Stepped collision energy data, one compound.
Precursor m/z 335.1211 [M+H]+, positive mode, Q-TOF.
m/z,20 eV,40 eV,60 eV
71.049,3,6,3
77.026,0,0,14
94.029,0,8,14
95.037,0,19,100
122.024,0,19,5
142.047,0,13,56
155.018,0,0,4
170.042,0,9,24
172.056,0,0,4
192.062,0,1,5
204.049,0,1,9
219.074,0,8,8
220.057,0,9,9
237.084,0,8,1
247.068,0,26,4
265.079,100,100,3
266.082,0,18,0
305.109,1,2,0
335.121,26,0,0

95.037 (C5H5NO+) becomes the base peak at high energy, while 265.079 (C13H11F2N2O2+) holds that role at low energy.
1. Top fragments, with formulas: 265.079 C13H11F2N2O2+, 247.068 C13H9F2N2O+, 170.042 C8H6F2NO+, 142.047 C7H6F2N+, 122.024 C6H4NO2+, 95.037 C5H5NO+, 94.029 C5H4NO+, 77.026 C5H3N+
2. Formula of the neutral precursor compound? C17H16F2N2O3
3. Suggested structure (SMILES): CN(C(=O)c1ccnc(OC2CCOC2)c1)c1cc(F)ccc1F
